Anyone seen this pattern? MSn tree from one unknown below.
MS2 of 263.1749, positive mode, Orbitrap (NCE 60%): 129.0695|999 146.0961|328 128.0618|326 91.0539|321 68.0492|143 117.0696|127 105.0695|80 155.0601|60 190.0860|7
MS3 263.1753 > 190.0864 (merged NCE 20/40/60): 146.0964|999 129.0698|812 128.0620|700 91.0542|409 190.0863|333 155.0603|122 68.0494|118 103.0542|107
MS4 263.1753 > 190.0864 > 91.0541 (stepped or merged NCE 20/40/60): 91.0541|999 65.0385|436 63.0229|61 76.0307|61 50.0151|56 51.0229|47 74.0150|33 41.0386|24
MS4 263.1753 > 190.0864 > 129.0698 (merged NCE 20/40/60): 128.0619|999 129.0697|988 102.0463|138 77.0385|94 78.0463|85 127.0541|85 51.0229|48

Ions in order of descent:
C15H23N2O2+ -(C4H11N)-> C11H12NO2+ -(C4H5NO2)-> C7H7+
C15H23N2O2+ -(C4H11N)-> C11H12NO2+ -(CH3NO2)-> C10H9+
ADDUCT: [M+H]+
FORMULA: C15H22N2O2
NAME: tert-butyl (3S,4R)-3-amino-4-phenylpyrrolidine-1-carboxylate
SMILES: CC(C)(C)OC(=O)N1CC(N)C(c2ccccc2)C1
